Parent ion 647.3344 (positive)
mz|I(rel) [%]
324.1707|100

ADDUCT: [2M+H]+
FORMULA: C19H21N3O2
FRAGMENTS: 324.1707 C19H22N3O2+
INSTRUMENT: Bruker timsTOF Pro 2
COLLISION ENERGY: 20 eV
CCS: 251.8
